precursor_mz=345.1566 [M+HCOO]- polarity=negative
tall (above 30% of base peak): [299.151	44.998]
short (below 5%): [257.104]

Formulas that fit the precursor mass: C16H20N4O2 (-0.8 ppm), C8H22ClFN8O (-1.7 ppm), C11H23F3N4S (-3.8 ppm), C9H17FN10O (+4.4 ppm); 15 CHNOPSFCl formulas within 5 ppm. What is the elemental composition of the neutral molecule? C16H20N4O2. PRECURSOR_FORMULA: C17H21N4O4-. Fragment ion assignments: 299.151 C16H19N4O2-. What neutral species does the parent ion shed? CH2O2 (formic acid from the adduct) to 299.151. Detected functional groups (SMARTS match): amide, benzene ring. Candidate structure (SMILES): CC(C)n1cnnc1CNC(=O)C1CCOc2ccccc21. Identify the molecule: N-{[4-(propan-2-yl)-4H-1,2,4-triazol-3-yl]methyl}-3,4-dihydro-2H-1-benzopyran-4-carboxamide. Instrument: Orbitrap ID-X. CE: NCE 15.
